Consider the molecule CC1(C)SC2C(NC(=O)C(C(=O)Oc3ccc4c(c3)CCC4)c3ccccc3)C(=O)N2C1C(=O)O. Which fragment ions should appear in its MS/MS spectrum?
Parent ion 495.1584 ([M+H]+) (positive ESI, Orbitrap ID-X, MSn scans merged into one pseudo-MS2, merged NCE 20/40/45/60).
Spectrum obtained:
mz,intensity
495.1585,371
174.0553,347
160.0425,374
157.0759,999
156.0680,222
130.0650,181
128.0527,673
114.0370,386
103.0541,193
91.0541,238
87.0261,167
58.9949,349
